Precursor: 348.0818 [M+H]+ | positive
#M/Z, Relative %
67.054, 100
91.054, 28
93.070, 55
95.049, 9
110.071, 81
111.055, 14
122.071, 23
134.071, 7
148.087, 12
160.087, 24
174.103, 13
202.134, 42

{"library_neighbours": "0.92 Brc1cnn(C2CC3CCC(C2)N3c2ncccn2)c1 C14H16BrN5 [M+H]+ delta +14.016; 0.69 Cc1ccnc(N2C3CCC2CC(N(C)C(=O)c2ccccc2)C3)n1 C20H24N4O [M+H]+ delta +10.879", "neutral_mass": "347.0746", "formula": "C15H18BrN5", "groups": "piperidine, pyrrolidine, pyrazole, aryl bromide", "smiles": "Cc1cncc(N2C3CCC2CC(n2cc(Br)cn2)C3)n1", "instrument": "Orbitrap ID-X", "collision_energy": "NCE 60"}
